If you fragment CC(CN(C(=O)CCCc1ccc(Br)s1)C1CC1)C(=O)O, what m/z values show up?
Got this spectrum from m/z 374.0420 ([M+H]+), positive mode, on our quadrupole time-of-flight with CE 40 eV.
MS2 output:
strong (>30%): 124.0348 144.1030 174.9220 230.9481
medium (5-30%): 123.0270 126.0916 134.0187 202.9534
